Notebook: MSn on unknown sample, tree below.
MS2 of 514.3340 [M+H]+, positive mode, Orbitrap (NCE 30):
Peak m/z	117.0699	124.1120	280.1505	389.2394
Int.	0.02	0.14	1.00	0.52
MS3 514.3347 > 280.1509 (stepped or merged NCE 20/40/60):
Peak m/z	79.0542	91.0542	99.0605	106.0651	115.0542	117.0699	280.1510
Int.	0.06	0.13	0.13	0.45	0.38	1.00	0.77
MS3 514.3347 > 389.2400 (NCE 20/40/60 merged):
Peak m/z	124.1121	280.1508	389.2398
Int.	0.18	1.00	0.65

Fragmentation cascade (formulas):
C29H42F2N5O+ -(C13H22N4)-> C16H20F2NO+
C29H42F2N5O+ -(C6H11N3)-> C23H31F2N2O+
What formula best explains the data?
C29H41F2N5O
Best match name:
Maraviroc
Elucidated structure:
Cc1nnc(C(C)C)n1C1CC2CCC(C1)N2CCC(NC(=O)C1CCC(F)(F)CC1)c1ccccc1
